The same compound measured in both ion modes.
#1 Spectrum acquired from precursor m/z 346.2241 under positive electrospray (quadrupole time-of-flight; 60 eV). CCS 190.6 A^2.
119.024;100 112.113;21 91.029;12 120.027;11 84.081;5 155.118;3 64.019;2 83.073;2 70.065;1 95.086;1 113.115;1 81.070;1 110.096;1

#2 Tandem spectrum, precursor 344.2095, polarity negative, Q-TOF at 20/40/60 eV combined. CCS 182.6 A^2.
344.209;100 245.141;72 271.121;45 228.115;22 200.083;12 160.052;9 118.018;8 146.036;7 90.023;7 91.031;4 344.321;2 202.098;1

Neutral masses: 345.2168 from 346.2241 as [M+H]+, 345.2168 from 344.2095 as [M-H]-.
formula	C18H27N5O2
fragments	from the [M+H]+ precursor, 155.118 C8H15N2O+, 119.024 C6H3N2O+, 112.113 C7H14N+, 91.029 C5H3N2+, 84.081 C5H10N+
smiles	CC(NC(=O)NC(C)(C)C)C1CCCN(C(=O)c2c[nH]c(C#N)c2)C1
